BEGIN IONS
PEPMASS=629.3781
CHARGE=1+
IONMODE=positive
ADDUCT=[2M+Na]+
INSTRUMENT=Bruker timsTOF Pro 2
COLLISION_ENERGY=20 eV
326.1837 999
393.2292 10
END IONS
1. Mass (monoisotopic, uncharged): 303.1947
2. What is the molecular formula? C17H25N3O2
3. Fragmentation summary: 326.1837 C17H25N3NaO2+
